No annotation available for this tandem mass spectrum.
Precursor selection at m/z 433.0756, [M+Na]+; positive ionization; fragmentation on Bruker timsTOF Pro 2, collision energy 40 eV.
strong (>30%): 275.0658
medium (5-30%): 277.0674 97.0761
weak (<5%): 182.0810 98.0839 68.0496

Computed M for [M+Na]+: 433.0756 - 22.9892 = 410.0864
Mass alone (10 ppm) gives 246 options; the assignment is C17H16F2N4O4S, error +0.8 ppm, RDBE 11.
What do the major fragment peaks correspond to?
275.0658 C11H13F2N2O2S+, loss of C6H3N2NaO2
98.0839 C5H10N2+, loss of C12H6F2N2NaO4S
97.0761 C5H9N2+, loss of C12H7F2N2NaO4S
The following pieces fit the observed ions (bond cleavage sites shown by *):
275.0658 *CN1CCN(S(=O)(=O)c2cc(F)ccc2F)CC1
98.0839 *CN1CCN(*)CC1
97.0761 *CN1CCN(*)CC1
Correct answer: O=S(=O)(c1cc(F)ccc1F)N1CCN(Cc2nc(-c3ccco3)no2)CC1 with formula C17H16F2N4O4S
